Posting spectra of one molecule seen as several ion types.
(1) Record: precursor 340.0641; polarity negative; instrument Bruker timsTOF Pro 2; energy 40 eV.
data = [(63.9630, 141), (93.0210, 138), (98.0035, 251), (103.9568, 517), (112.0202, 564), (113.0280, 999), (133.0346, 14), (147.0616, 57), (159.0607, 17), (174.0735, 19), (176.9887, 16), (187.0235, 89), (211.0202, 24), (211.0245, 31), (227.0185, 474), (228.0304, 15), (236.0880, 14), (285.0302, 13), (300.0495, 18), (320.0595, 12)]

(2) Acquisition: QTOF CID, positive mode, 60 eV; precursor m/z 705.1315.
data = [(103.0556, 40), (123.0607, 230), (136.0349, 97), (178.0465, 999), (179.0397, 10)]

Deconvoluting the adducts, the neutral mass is 341.0714 from 340.0641 as [M-H]-, 341.0711 from 705.1315 as [2M+Na]+.
1. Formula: C13H15F4NO3S
2. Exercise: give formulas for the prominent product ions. from the [2M+Na]+ precursor, 136.0349 C3H6F3NNa+; 123.0607 C8H8F+
3. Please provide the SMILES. CC(c1ccc(F)cc1)S(=O)(=O)CC(=O)N(C)CC(F)(F)F
